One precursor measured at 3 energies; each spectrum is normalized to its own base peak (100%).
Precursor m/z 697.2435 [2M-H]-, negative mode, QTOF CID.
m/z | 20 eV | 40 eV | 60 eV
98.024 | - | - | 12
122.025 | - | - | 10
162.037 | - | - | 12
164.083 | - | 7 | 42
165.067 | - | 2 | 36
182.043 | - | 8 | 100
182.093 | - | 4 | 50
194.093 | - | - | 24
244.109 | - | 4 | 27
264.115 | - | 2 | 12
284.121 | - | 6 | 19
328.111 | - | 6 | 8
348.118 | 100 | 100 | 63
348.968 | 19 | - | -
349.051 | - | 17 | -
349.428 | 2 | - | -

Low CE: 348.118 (C14H17F3N3O4-) most intense. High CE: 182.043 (C6H7F3NO2-) most intense.
1. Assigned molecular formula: C14H18F3N3O4
2. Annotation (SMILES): CC(C)c1noc(CCC(=O)N2CC(C(=O)O)C(C(F)(F)F)C2)n1
